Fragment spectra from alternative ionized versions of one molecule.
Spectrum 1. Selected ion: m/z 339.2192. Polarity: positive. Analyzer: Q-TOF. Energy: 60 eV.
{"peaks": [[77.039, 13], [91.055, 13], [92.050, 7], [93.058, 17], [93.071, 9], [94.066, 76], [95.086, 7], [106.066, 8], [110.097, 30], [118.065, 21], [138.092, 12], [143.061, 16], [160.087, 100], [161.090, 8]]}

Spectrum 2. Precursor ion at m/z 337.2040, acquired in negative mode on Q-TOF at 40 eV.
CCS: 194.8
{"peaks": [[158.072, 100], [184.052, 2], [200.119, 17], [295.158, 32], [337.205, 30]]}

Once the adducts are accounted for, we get 338.2119 from 339.2192 as [M+H]+, 338.2113 from 337.2040 as [M-H]-.
Question: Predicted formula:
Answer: C20H26N4O
Question: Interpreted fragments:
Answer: from the [M+H]+ precursor, 160.087 C9H10N3+; 118.065 C8H8N+; 110.097 C7H12N+; 94.066 C6H8N+; 93.058 C6H7N+
Question: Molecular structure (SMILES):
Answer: CC(C)n1nc(-c2ccccc2)cc1NC(=O)C1CC2CCC1NC2
